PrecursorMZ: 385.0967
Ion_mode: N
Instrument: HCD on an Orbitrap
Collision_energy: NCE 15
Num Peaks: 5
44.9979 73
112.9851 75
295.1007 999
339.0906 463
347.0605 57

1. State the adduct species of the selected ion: [M+HCOO]-
2. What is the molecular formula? C19H17ClN2O2
3. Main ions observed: 339.0906 C19H16ClN2O2-; 295.1007 C18H16ClN2-
4. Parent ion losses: CH2O2 (formic acid from the adduct) to 339.0906
5. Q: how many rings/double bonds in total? 12
6. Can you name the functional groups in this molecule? lactam; alcohol; benzene ring; indole; aryl chloride
7. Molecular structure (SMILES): CCCN1C(=O)C(O)(c2c[nH]c3ccccc23)c2cc(Cl)ccc21
